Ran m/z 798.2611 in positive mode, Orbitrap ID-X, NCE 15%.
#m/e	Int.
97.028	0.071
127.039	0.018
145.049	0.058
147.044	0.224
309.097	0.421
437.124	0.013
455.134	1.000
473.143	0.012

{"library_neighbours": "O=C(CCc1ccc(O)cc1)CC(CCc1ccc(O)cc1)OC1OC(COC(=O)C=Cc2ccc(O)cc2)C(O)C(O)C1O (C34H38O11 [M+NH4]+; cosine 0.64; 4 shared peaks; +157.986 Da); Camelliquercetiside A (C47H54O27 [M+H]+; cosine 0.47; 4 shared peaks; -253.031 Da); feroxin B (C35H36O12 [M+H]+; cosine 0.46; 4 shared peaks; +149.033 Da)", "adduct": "[M+NH4]+", "formula": "C39H40O17", "rdbe": "20", "class": "Hydroxycinnamic acids and derivatives", "groups": "ester; phenol; alcohol; glycoside; benzene ring", "name": "Myricadenin A", "smiles": "O=C(C=Cc1ccc(O)cc1)OCC1OC(OC2(CO)OC(CO)C(OC(=O)C=Cc3ccc(O)cc3)C2O)C(OC(=O)C=Cc2ccc(O)cc2)C(O)C1O"}
